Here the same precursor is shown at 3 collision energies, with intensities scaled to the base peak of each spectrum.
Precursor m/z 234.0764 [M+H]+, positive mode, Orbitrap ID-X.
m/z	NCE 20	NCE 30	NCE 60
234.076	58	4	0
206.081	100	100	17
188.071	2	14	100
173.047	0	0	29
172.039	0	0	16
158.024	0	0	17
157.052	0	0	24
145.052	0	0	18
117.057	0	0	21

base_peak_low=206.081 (C11H12NO3+); base_peak_high=188.071 (C11H10NO2+)
1. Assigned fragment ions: 206.081 C11H12NO3+; 188.071 C11H10NO2+; 173.047 C10H7NO2+; 172.039 C10H6NO2+; 158.024 C9H4NO2+; 157.052 C10H7NO+; 145.052 C9H7NO+
2. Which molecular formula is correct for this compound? C12H11NO4
3. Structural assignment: COc1cc2nc(C(=O)O)ccc2cc1OC
4. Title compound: 6,7-Dimethoxyquinoline-2-carboxylic acid
